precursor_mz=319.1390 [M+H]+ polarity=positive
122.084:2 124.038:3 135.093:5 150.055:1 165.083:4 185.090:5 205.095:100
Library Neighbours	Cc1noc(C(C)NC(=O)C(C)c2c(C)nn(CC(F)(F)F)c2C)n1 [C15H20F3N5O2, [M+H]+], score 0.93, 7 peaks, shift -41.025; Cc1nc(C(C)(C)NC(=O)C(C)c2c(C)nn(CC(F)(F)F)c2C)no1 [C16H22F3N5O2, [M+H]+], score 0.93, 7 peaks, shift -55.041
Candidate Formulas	C17H25Cl2F (0.0 ppm), C8H23FN6O2S2 (+2.9 ppm), C13H17F3N4O2 (+4.3 ppm), C13H23N2O5P (-8.6 ppm); 47 CHNOPSFCl formulas within 10 ppm
Formula	C13H17F3N4O2
Smiles	COCc1noc(C(C)c2c(C)nn(CC(F)(F)F)c2C)n1
Instrument	Bruker timsTOF Pro 2
Collision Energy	40 eV
